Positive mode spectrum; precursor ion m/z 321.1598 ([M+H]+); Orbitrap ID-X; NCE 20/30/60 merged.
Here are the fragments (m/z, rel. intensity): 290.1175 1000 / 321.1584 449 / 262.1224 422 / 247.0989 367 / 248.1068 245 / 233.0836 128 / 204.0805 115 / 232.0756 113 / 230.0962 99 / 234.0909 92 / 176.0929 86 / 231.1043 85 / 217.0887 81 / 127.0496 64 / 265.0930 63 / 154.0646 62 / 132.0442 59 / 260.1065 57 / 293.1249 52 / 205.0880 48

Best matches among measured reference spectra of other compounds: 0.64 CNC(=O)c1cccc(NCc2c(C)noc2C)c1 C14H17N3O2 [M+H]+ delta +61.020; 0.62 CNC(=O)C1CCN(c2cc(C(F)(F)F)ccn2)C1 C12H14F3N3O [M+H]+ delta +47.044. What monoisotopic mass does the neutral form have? 320.1525. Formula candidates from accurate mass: C20H20N2O2 (+0.1 ppm), C13H25F4O2P (-1.0 ppm), C8H23F2N6O3P (-3.8 ppm); 18 CHNOPSFCl formulas within 5 ppm. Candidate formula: C20H20N2O2. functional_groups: lactam; methoxy; benzene ring; indole. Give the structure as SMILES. CN1C(=O)CCC1c1c(-c2cccc(OC)c2)[nH]c2ccccc12.
